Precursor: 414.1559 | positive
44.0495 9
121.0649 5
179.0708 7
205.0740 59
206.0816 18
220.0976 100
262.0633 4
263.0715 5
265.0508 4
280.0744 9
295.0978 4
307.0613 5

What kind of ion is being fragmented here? [M+H]+. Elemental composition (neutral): C22H23NO7. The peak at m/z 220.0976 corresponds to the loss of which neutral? C10H10O4. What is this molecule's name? noscapine. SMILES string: c12c(cc3c(c1OC)OCO3)CCN(C)C2C1OC(=O)c2c1ccc(OC)c2OC. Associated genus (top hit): Papaver. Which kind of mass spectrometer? Orbitrap ID-X. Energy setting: NCE 60.
